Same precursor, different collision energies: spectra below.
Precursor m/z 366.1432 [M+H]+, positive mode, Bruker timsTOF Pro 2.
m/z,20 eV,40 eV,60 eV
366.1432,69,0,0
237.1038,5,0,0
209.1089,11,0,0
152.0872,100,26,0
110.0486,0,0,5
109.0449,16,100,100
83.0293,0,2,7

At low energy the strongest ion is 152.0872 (C9H11FN+), but at high energy 109.0449 (C7H6F+) outgrows it.
{"fragments": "209.1089 C11H14FN2O+, 152.0872 C9H11FN+, 109.0449 C7H6F+", "formula": "C18H18F3N3O2", "smiles": "CN(CC(=O)NCC(=O)Nc1ccc(F)c(F)c1)Cc1ccccc1F"}
